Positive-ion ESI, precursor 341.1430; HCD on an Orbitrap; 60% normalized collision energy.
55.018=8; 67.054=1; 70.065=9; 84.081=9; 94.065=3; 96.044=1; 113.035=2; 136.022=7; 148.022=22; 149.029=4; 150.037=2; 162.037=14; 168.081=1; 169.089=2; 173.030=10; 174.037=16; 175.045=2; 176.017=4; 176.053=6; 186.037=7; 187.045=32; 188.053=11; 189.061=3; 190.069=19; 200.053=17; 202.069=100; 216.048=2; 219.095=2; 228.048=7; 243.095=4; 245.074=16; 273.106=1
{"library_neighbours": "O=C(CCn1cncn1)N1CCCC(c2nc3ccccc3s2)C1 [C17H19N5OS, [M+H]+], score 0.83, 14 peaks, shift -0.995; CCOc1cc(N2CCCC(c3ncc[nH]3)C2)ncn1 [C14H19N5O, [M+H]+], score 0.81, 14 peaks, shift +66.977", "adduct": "[M+H]+", "candidate_formulas": "C18H20N4OS (-0.2 ppm), C14H23ClF2N2O3 (-2.4 ppm), C13H24O10 (-3.6 ppm), C17H24O5S (+3.8 ppm); 30 CHNOPSFCl formulas within 5 ppm", "formula": "C18H20N4OS", "precursor_ion": "C18H21N4OS+", "fragments": "245.074 C13H13N2OS+, 202.069 C12H12NS+, 200.053 C12H10NS+, 190.069 C11H12NS+, 187.045 C11H9NS+, 174.037 C10H8NS+, 162.037 C9H8NS+, 148.022 C8H6NS+", "smiles": "O=C(CCn1ccnc1)N1CCCC(c2nc3ccccc3s2)C1"}
